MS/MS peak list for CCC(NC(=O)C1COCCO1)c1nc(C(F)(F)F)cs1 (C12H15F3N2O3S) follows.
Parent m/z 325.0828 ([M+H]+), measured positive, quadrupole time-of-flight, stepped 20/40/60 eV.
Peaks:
87.0441 25 = C4H7O2+
106.9764 13
144.1023 6 = C7H14NO2+
165.9938 11
174.0190 53
194.0253 100
211.0517 15
325.0832 31 = C12H16F3N2O3S+
